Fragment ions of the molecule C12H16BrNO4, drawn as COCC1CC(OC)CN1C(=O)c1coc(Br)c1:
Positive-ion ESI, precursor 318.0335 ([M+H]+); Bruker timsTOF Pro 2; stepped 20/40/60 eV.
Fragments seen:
116.934:261[C3H2Br+] 130.950:24[C4H4Br+] 144.929:182[C4H2BrO+] 157.961:41[C5H5BrN+] 172.924:999[C5H2BrO2+] 253.982:32[C10H9BrNO2+] 286.008:846[C11H13BrNO3+] 318.034:276[C12H17BrNO4+]
